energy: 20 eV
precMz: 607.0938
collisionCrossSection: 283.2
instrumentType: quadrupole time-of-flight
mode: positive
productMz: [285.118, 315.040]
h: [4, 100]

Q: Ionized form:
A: [2M+Na]+
Q: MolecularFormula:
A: C13H12N2O4S
